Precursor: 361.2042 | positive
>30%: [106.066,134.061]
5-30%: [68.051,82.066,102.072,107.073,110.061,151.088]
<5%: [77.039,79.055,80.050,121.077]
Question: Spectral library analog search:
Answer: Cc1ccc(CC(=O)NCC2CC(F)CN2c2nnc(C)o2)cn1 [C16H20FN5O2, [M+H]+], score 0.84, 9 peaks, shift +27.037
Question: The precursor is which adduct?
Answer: [M+H]+
Question: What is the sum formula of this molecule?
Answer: C19H25FN4O2
Question: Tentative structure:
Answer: C(c1c(C)noc1C)N1CC(F)CC1CNC(=O)Cc1ccc(C)nc1
Question: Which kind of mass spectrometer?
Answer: Bruker timsTOF Pro 2
Question: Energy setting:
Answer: 60 eV
Question: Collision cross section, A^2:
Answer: 176.8
